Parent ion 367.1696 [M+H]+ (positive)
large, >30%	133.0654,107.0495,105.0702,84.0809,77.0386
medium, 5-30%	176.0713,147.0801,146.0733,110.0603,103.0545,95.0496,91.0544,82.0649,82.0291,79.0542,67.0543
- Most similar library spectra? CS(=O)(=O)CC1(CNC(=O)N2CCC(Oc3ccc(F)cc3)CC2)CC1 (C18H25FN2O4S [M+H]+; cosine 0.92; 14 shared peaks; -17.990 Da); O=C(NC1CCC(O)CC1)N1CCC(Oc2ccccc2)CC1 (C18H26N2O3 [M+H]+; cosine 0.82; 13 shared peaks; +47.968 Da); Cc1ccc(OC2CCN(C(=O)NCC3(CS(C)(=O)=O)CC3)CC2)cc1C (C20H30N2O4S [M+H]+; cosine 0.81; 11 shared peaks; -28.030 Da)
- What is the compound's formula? C18H26N2O4S
- Parent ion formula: C18H27N2O4S+
- Label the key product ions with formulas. 133.0654 C9H9O+; 107.0495 C7H7O+; 105.0702 C8H9+; 84.0809 C5H10N+; 77.0386 C6H5+
- Output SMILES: CS(=O)(=O)CC1(CNC(=O)N2CCC(Oc3ccccc3)CC2)CC1
- Title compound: N-{[1-(methanesulfonylmethyl)cyclopropyl]methyl}-4-phenoxypiperidine-1-carboxamide
- Instrument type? Bruker timsTOF Pro 2
- Which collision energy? 60 eV
- Collision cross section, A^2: 190.3
